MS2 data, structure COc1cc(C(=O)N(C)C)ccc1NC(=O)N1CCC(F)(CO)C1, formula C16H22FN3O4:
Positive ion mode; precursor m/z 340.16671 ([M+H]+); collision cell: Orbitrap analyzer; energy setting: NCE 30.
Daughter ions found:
medium, 5 to 30%: 72.04413 [C3H6NO+],100.07546 [C5H10NO+],150.05498 [C8H8NO2+],176.03439 [C9H6NO3+],195.11311 [C10H15N2O2+],221.09265
strong, over 30%: 120.08176 [C5H11FNO+],146.06116 [C6H9FNO2+]
